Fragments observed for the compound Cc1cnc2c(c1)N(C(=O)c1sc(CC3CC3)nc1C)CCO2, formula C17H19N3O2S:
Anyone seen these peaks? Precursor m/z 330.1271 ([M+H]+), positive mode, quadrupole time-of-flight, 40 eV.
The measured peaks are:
s (> 30 %):
180.048	152.053
m (5–30 %):
108.081	126.002	151.087
w (≤ 5 %):
111.027	123.069	150.079
